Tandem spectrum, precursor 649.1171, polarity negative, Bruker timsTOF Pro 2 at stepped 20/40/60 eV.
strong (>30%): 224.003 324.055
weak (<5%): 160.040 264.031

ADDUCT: [2M-H]-
FORMULA: C14H15NO6S
FRAGMENTS: 324.055 C14H14NO6S-, 224.003 C9H6NO4S-
SMILES: c12ccc(S(=O)(=O)NC(C)(C)CC(=O)O)cc1ccc(=O)o2
